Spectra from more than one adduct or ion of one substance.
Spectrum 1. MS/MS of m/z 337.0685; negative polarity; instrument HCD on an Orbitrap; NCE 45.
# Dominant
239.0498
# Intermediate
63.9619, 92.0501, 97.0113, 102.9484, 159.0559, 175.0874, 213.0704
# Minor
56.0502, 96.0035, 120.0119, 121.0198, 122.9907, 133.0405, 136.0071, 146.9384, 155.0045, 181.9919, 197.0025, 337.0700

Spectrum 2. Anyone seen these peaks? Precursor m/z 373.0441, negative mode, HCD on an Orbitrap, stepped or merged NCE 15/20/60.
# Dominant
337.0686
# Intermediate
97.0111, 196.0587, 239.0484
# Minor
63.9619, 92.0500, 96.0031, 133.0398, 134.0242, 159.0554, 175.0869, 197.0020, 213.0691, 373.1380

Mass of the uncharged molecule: 338.0758 from 337.0685 as [M-H]-, 338.0747 from 373.0441 as [M+Cl]-.
formula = C15H18N2O3S2
fragments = from the [M+Cl]- precursor, 337.0686 C15H17N2O3S2-, 97.0111 C5H5S-, 63.9619 O2S-
smiles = CC(C)NS(=O)(=O)c1ccc(NC(=O)Cc2cccs2)cc1
